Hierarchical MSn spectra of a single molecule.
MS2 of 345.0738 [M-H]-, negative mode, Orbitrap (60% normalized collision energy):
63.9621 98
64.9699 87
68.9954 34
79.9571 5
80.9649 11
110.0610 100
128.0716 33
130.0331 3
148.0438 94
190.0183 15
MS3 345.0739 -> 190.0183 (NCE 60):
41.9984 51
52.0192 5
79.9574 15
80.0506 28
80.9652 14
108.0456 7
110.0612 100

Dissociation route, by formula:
C11H16F3N2O5S- -(C5H8F3NO)-> C6H8NO4S-
- Assigned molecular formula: C11H17F3N2O5S
- Structure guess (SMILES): O=C(O)C1CCCN(S(=O)(=O)N2CCC(O)(C(F)(F)F)C2)C1
